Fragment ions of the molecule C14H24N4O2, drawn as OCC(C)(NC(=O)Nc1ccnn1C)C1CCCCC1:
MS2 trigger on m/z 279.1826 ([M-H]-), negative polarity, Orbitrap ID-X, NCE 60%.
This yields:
"41.9981","0.72"
"65.0140","0.03"
"81.0327","0.29"
"94.0405","0.03"
"96.0561","1.00"
